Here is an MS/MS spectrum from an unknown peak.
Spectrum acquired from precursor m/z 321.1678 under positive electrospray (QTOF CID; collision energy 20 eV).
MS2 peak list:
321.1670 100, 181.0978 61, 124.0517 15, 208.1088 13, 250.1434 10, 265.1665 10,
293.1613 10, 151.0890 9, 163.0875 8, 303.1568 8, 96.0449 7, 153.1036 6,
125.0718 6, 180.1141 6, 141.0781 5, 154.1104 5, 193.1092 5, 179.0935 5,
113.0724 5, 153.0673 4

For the [M+H]+ case the neutral comes to 321.1678 - 1.0073 = 320.1605 Da.
Candidates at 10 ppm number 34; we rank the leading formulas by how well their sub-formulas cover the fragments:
C14H20N6O3 +2.6 ppm, 95%
C9H21ClN10O +5.3 ppm, 91%
C11H21FN6O4 -1.0 ppm, 85%
Assigned: C14H20N6O3; ppm error +2.6; rings + double bonds 8.
Assigned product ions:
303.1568 C14H19N6O2+, loss of water (H2O)
208.1088 C10H14N3O2+, loss of C4H7N3O
181.0978 C9H13N2O2+, loss of C5H8N4O
163.0875 C9H11N2O+, loss of C5H10N4O2
153.1036 C8H13N2O+, loss of C6H8N4O2
124.0517 C5H6N3O+, loss of C9H15N3O2
96.0449 C5H6NO+, loss of C9H15N5O2
Annotated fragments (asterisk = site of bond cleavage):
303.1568 *CC(NC(=O)c1nnn(C)c1C)C(C*)Oc1cnn(CC)c1
181.0978 *C1COCC1Oc1cnn(CC)c1
124.0517 *C(=O)c1nnn(C)c1C
Identity: N-[(3S,4S)-4-[(1-ethyl-1H-pyrazol-4-yl)oxy]oxolan-3-yl]-1,5-dimethyl-1H-1,2,3-triazole-4-carboxamide, C14H20N6O3, structure CCn1cc(OC2COCC2NC(=O)c2nnn(C)c2C)cn1.
